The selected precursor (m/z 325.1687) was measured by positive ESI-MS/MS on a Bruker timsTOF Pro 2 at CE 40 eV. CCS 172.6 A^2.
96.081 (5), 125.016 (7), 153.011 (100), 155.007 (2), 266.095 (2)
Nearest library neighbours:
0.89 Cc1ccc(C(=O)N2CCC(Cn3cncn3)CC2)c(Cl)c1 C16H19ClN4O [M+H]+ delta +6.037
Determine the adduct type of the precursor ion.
[M+H]+
What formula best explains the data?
C17H25ClN2O2
Top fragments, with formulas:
153.011 C8H6ClO+; 125.016 C7H6Cl+; 96.081 C6H10N+
Which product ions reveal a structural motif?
125.016 = chlorobenzyl
Functional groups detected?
amide; alcohol; secondary amine; benzene ring; piperidine; aryl chloride
Write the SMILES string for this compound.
Cc1ccc(C(=O)N2CCC(CO)(NC(C)C)CC2)c(Cl)c1
